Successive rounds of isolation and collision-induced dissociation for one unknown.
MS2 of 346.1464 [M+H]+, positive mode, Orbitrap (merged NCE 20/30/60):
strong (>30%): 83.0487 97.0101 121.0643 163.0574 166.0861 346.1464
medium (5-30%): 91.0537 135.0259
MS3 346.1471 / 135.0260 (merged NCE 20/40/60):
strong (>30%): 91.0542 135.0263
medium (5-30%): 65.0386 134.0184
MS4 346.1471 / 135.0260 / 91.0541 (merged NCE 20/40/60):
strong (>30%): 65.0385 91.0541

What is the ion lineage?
C19H24NO3S+, minus C11H17NO3 gives C8H7S+, minus CS gives C7H7+
What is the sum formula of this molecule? C19H23NO3S
Candidate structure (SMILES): Cc1ccccc1OCC(=O)NCC1(c2ccsc2)CCOCC1
